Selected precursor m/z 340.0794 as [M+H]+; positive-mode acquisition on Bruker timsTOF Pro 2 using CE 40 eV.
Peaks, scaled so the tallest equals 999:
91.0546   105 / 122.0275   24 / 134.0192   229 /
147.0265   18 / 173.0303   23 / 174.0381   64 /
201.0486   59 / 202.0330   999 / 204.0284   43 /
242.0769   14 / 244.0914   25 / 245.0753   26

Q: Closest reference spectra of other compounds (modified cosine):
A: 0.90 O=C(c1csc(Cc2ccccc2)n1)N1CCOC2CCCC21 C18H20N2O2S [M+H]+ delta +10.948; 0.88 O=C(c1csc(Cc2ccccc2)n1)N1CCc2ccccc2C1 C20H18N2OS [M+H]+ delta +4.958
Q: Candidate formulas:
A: C14H17N3O3S2 (+2.9 ppm), C14H17F4NS2 (-5.1 ppm), C9H9F4N7O3 (+5.4 ppm); 92 CHNOPSFCl formulas within 10 ppm
Q: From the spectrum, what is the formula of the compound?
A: C14H17N3O3S2
Q: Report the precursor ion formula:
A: C14H18N3O3S2+
Q: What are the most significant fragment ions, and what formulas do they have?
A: 202.0330 C11H8NOS+; 201.0486 C11H9N2S+; 174.0381 C10H8NS+; 91.0546 C7H7+
Q: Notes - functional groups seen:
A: amide; sulfonamide; benzene ring; thiazole
Q: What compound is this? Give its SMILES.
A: CS(=O)(=O)NCCNC(=O)c1csc(Cc2ccccc2)n1
